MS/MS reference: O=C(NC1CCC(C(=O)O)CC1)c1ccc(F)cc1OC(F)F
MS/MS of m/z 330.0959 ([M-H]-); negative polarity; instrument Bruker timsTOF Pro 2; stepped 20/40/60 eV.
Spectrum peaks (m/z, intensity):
mzs: [111.0256,136.0211,142.0881,154.0316,236.1099,262.0893,280.0998,330.0974]
intensities: [20,8,10,25,6,11,100,13]
